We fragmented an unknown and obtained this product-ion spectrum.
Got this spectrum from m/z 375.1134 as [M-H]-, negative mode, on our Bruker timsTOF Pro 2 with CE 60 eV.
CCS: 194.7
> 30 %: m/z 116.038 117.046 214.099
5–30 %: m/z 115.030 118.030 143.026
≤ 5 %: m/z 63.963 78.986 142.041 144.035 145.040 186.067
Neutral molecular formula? C17H20N4O4S. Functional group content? amide, pyridine, pyrrolidine, imidazole. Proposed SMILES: c1ccc2c(C(=O)N3CCCC3)nc(C(=O)NC3CCS(=O)(=O)C3)n2c1. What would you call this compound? N-(1,1-dioxo-1lambda6-thiolan-3-yl)-1-(pyrrolidine-1-carbonyl)imidazo[1,5-a]pyridine-3-carboxamide.
